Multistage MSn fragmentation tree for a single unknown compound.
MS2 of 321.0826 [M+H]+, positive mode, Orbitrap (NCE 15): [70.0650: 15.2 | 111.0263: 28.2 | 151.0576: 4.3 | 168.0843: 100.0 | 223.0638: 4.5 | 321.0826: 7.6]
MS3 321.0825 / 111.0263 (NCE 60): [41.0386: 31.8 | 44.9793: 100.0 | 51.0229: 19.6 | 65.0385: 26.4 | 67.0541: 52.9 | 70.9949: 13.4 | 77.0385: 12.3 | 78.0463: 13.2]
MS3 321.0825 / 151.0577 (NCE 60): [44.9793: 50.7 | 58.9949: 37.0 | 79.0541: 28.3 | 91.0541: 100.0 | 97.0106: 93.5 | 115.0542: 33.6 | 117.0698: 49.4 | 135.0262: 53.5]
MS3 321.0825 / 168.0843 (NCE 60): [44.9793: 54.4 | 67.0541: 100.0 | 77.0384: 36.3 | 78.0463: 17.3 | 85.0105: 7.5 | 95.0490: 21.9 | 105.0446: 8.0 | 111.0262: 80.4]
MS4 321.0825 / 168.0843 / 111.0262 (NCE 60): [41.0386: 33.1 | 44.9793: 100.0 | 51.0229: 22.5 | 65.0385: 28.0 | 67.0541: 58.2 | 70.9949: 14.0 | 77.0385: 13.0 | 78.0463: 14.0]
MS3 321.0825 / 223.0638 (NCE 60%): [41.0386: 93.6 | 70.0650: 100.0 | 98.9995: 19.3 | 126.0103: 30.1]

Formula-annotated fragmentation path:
C16H18ClN2OS+, minus C10H11ClN2O gives C6H7S+
C16H18ClN2OS+, minus C7H7ClN2O gives C9H11S+
C16H18ClN2OS+, minus C7H4ClNO gives C9H14NS+, minus C3H7N gives C6H7S+
C16H18ClN2OS+, minus C5H6S gives C11H12ClN2O+
What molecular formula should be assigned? C16H17ClN2OS
Candidate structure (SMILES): O=C(Nc1ccccc1Cl)N(CCc1cccs1)C1CC1
